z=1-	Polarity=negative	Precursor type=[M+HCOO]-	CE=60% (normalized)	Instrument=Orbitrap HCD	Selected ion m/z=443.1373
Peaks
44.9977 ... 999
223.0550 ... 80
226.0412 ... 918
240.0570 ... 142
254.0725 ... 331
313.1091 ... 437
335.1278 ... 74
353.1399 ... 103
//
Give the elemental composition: C20H19FN4O4
Parent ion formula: C21H20FN4O6-
What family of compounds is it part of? Quinoline carboxylic acids
What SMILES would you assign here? N#Cc1c(N2CC3NCCOC3C2)c(F)cc2c(=O)c(C(=O)O)cn(C3CC3)c12
Chemical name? Finafloxacin
